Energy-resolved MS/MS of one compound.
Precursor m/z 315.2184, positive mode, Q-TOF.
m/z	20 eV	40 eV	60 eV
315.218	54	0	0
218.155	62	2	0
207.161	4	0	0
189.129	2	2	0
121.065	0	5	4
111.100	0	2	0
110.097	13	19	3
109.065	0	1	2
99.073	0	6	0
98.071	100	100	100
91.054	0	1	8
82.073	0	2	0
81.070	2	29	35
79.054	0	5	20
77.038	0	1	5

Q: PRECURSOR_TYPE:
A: [M+H]+
Q: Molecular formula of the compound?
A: C18H26N4O
Q: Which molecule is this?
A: N-[(4,5-dimethyl-4H-1,2,4-triazol-3-yl)methyl]-2-(3-methylphenoxy)cyclohexan-1-amine
Q: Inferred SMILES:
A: Cc1cccc(OC2CCCCC2NCc2nnc(C)n2C)c1
